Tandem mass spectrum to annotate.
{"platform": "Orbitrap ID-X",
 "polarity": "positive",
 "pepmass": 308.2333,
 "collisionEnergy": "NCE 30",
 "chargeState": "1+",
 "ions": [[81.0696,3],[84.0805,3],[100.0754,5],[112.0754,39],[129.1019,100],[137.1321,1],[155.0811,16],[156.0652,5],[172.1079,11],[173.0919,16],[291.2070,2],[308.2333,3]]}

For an [M+H]+ ion, the uncharged species has mass 308.2333 - 1.0073 = 307.2260 Da.
5 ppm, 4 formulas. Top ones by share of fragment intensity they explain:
C17H29N3O2 +0.2 ppm, 90%
C10H29N9S -2.1 ppm, 10%
C12H30ClN7 +2.9 ppm, 1%
C14H30FN3O3 -3.6 ppm, 55%
Fragment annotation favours C17H29N3O2, with a +0.2 ppm error and RDBE of 5.
Given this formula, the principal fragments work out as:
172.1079 C7H14N3O2+, loss of C10H16
155.0811 C7H11N2O2+, loss of C10H19N
129.1019 C6H13N2O+, loss of C11H17NO
112.0754 C6H10NO+, loss of C11H20N2O
100.0754 C5H10NO+, loss of C12H20N2O
Structural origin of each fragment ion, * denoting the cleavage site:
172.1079 *NC(=O)N1CC(C)C(C(N)=O)C1
155.0811 *C(=O)N1CC(C)C(C(N)=O)C1
129.1019 *N1CC(C)C(C(N)=O)C1
Hence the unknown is CC1CN(C(=O)NC2CCC3CCCCC3C2)CC1C(N)=O, corresponding to C17H29N3O2.
